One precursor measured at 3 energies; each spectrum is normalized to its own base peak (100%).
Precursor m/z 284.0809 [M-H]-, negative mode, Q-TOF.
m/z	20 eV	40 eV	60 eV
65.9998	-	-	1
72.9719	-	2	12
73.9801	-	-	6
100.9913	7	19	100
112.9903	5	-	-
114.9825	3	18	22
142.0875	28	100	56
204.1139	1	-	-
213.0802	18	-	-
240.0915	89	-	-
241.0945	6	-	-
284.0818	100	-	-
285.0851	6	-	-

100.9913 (C3H2ClN2-) becomes the base peak at high energy, while 284.0818 (C12H15ClN3O3-) holds that role at low energy.
Fragments	240.0915 C11H15ClN3O-; 213.0802 C10H14ClN2O-; 142.0875 C7H12NO2-; 100.9913 C3H2ClN2-
Formula	C12H16ClN3O3
Smiles	CC1(C)CCN(C(=O)Cn2cc(Cl)cn2)C1C(=O)O
